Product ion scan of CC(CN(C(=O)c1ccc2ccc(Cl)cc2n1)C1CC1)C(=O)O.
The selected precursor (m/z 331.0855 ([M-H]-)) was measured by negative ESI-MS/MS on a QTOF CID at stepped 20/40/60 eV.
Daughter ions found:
> 30 %: m/z 245.0481 [C13H10ClN2O-]
5–30 %: m/z 162.0144; 192.0218 [C10H7ClNO-]; 331.0839 [C17H16ClN2O3-]
≤ 5 %: m/z 176.0259; 246.0466; 259.0993 [C15H16ClN2-]
Collision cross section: 190.2
